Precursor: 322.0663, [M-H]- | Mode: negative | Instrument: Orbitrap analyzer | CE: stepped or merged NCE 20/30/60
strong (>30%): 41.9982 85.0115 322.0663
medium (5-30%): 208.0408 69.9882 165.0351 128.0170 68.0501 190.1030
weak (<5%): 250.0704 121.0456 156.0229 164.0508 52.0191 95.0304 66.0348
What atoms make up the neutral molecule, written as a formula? C14H14FN3O3S
Write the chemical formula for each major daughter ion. 41.9982 CNO-
Neutral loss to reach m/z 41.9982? C13H13FN2O2S
What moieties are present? carboxylic acid; amide; benzene ring; aryl fluoride
Best-matching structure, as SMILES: C(=O)(NC(CC(=O)O)c1ccc(F)cc1)c1snnc1CC
